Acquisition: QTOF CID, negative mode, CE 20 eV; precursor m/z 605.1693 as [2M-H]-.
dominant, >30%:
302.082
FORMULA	C11H17N3O5S
